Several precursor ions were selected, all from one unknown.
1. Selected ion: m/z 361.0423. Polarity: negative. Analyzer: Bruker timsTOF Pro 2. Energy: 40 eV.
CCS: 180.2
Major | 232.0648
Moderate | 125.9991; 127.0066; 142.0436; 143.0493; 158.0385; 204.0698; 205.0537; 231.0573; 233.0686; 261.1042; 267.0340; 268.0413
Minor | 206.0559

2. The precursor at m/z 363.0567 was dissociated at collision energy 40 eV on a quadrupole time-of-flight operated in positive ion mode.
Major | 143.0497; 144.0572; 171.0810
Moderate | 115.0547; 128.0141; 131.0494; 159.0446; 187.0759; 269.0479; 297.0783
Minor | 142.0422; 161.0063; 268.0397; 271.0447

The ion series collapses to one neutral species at 362.0496 from 361.0423 as [M-H]-, 362.0494 from 363.0567 as [M+H]+.
{"formula": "C17H15ClN2O3S", "fragments": "from the [M-H]- precursor, 268.0413 C15H10NO2S-; 127.0066 C5H4ClN2-; 125.9991 C5H3ClN2-", "smiles": "CCOc1ccc2cc(S(=O)(=O)Nc3ccc(Cl)cn3)ccc2c1"}
